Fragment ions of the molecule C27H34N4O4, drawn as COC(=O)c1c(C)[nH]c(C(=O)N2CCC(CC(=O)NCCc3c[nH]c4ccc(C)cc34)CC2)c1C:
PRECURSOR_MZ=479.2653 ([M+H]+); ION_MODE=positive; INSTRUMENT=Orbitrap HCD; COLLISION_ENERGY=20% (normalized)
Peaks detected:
> 30 %: [300.2072 [C18H26N3O+]]
5–30 %: [126.0910 [C7H12NO+], 326.1865 [C19H24N3O2+]]
≤ 5 %: [175.1229 [C11H15N2+], 282.1968 [C18H24N3+]]
